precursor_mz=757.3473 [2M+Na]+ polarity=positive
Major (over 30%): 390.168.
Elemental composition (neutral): C22H25NO4. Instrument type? Bruker timsTOF Pro 2. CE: 20 eV. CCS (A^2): 287.1.
